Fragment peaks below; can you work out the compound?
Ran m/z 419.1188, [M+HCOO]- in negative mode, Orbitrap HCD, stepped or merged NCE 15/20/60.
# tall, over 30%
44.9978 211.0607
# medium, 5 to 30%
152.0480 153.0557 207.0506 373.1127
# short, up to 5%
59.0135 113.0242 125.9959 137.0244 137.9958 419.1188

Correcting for [M+HCOO]-, the parent compound comes out at 419.1188 - 44.9982 = 374.1206 Da.
A 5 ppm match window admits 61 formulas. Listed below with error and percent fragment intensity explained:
C15H17F3N4O4 +1.1 ppm, 100%
C13H14N10O4 +1.7 ppm, 100%
C16H22O10 -1.9 ppm, 100%
Coverage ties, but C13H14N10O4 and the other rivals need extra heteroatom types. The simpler C16H22O10 is right (-1.9 ppm; RDBE 6).
Reading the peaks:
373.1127 C16H21O10-, loss of formic acid from the adduct (CH2O2)
211.0607 C10H11O5-, loss of C7H12O7
207.0506 C7H11O7-, loss of C10H12O5
153.0557 C8H9O3-, loss of C9H14O9
152.0480 C8H8O3-, loss of C9H15O9
44.9978 CHO2-, loss of C16H22O10
The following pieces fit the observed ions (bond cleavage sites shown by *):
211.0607 *OC(=O)c1cc(OC)c(OC)c(OC)c1
207.0506 *C(=O)OC1OC(CO)C(O)C(O)C1O
Identified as C16H22O10 (C16H22O10); SMILES: COc1cc(C(=O)OC2OC(CO)C(O)C(O)C2O)cc(OC)c1OC
Stereochemistry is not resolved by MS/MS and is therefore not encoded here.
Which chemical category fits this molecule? Tannins / Hydrolyzable tannins
